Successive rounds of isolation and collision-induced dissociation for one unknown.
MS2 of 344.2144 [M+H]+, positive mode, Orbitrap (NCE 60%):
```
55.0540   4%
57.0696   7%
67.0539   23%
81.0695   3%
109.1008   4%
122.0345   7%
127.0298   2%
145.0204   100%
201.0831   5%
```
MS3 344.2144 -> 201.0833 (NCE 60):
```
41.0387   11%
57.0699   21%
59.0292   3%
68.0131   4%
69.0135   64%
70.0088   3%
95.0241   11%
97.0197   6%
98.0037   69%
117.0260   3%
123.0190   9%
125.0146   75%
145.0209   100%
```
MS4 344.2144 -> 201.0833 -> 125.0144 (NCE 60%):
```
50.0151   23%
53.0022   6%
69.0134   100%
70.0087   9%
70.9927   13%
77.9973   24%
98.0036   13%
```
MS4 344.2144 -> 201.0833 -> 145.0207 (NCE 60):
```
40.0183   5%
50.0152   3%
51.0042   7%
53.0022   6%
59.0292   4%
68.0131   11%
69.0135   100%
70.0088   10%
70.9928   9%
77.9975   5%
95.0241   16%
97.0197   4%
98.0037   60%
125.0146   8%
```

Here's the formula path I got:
C17H28F2N3O2+ -(C8H17NO)-> C9H11F2N2O+ -(C4H9F)-> C5H2FN2O+
C17H28F2N3O2+ -(C8H17NO)-> C9H11F2N2O+ -(C4H8)-> C5H3F2N2O+
{"formula": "C17H27F2N3O2", "smiles": "CC(C)Cn1ncc(C(=O)NCC2(O)CCCCCC2)c1C(F)F"}
